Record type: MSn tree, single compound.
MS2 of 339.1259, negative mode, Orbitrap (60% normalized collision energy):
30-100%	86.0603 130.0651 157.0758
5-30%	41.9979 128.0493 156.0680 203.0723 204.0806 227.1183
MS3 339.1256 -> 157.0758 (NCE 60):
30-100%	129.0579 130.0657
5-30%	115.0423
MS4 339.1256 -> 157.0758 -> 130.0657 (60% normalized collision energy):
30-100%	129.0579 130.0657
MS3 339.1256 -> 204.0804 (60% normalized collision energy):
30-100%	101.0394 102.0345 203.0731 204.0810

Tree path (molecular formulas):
C20H20ClN2O- -(C5H10ClNO)-> C15H10N-
Precursor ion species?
[M-H]-
Empirical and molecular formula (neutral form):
C20H21ClN2O
Best-matching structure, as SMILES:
CC(C)C(=O)NCC(c1ccccc1Cl)c1c[nH]c2ccccc12
